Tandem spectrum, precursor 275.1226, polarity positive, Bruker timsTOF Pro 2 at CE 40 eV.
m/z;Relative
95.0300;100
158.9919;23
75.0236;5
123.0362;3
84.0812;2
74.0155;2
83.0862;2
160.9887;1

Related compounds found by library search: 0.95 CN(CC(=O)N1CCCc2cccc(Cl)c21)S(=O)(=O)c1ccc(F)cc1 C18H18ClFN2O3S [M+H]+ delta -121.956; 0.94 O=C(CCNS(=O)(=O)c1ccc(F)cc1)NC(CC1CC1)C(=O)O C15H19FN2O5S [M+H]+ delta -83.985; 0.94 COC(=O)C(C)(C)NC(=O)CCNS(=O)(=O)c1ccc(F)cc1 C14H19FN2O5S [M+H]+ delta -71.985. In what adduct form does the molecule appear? [M+H]+. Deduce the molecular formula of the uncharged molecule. C12H19FN2O2S. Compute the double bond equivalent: 4. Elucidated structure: CCC(N)(CC)CNS(=O)(=O)c1cccc(F)c1. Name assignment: N-(2-amino-2-ethylbutyl)-3-fluorobenzene-1-sulfonamide.
